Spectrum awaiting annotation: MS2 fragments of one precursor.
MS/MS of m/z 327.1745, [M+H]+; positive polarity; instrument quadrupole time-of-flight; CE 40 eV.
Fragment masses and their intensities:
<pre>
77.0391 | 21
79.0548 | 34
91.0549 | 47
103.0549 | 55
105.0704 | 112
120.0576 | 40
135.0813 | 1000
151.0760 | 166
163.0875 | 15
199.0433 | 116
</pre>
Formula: C16H26N2O3S
Groups: methoxy, secondary amine, sulfonamide, benzene ring, piperidine
Smiles: CNCC1CCN(S(=O)(=O)c2cc(C)c(OC)cc2C)CC1
Name: {[1-(4-methoxy-2,5-dimethylbenzenesulfonyl)piperidin-4-yl]methyl}(methyl)amine
